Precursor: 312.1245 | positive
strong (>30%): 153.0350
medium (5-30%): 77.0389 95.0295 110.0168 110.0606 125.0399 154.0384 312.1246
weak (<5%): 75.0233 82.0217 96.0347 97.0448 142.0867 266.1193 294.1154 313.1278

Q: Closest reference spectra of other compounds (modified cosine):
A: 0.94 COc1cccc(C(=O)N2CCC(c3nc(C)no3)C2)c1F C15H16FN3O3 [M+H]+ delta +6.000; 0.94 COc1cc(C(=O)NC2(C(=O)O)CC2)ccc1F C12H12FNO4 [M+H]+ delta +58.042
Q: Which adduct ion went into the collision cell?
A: [M+H]+
Q: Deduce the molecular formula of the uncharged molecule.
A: C15H18FNO5
Q: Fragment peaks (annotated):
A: 266.1193 C14H17FNO3+, 153.0350 C8H6FO2+, 125.0399 C7H6FO+, 110.0168 C6H3FO+, 95.0295 C6H4F+, 77.0389 C6H5+
Q: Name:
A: 1-(2-fluoro-3-methoxybenzoyl)-3-(methoxymethyl)pyrrolidine-3-carboxylic acid
Q: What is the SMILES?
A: COCC1(C(=O)O)CCN(C(=O)c2cccc(OC)c2F)C1
Q: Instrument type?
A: Bruker timsTOF Pro 2
Q: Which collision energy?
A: 20/40/60 eV combined
Q: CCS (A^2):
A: 168.7
